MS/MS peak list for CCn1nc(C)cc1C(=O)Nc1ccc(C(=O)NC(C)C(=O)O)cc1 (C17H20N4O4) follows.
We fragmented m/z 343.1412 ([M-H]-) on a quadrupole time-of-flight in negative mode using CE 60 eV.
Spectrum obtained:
strong (>30%): 81.046
medium (5-30%): 88.041 92.051 118.030
weak (<5%): 143.024 145.041 163.089 172.028 187.087
